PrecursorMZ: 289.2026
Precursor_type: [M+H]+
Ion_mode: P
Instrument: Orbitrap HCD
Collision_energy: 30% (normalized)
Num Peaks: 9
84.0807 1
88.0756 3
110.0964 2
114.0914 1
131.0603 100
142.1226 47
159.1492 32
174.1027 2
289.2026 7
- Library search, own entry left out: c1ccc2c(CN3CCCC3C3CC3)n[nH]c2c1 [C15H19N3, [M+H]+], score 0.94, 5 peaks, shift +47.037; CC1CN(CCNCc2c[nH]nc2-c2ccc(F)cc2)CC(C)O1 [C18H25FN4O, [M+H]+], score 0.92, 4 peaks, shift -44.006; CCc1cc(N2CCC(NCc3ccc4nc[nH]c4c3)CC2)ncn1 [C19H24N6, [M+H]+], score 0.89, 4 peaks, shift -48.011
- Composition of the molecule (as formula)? C16H24N4O
- Give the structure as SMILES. COCCN1CCC(NCc2ccc3nc[nH]c3c2)CC1
